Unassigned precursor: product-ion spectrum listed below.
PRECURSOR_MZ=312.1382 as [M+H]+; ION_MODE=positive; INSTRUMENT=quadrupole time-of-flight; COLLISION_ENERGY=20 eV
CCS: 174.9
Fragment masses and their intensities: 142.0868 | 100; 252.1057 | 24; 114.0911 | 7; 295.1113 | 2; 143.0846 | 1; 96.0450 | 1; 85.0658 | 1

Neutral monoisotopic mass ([M+H]+): 312.1382 - 1.0073 = 311.1309 Da
My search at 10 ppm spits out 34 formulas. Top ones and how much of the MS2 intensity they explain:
C12H15F2N7O +1.0 ppm, 100%
C14H21N3O3S +1.8 ppm, 100%
C9H16F3N7O2 -2.7 ppm, 100%
C16H19F2NO3 -7.6 ppm, 100%
Both C14H21N3O3S and C12H15F2N7O annotate the same product ions, yet the formula is C14H21N3O3S (+1.8 ppm, RDBE 6).
What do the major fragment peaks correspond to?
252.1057 C13H18NO2S+, loss of CH4N2O
142.0868 C7H12NO2+, loss of C7H10N2OS
114.0911 C6H12NO+, loss of C8H10N2O2S
So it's CCC1CN(C(=O)CC(NC(N)=O)c2cccs2)CC1O, which fits C14H21N3O3S.
